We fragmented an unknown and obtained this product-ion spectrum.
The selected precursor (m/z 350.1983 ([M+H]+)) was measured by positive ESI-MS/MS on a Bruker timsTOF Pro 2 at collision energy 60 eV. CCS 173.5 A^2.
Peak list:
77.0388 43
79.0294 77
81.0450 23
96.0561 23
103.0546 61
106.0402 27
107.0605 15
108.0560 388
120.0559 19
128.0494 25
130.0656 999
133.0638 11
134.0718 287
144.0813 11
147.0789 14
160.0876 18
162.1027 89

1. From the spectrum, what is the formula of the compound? C20H23N5O
2. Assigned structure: O=C(CCc1c[nH]c2ccccc12)NC1CCN(c2ncccn2)CC1
